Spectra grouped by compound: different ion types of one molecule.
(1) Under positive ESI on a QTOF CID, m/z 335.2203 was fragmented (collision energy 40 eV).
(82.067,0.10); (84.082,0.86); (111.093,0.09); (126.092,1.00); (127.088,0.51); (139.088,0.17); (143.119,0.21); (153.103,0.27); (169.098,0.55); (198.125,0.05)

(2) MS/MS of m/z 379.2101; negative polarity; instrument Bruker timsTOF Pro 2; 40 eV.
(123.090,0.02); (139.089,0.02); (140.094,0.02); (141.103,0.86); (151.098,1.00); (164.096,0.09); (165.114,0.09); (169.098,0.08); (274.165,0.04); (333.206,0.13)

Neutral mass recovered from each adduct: 334.2130 from 335.2203 as [M+H]+, 334.2119 from 379.2101 as [M+HCOO]-.
1. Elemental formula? C16H26N6O2
2. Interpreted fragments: from the [M+HCOO]- precursor, 333.206 C16H25N6O2-, 165.114 C8H13N4-, 164.096 C7H10N5-, 151.098 C7H11N4-, 141.103 C7H13N2O-
3. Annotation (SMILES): CC(=O)NC1CCCN(C(=O)Cn2nnnc2C2CCCCC2)C1
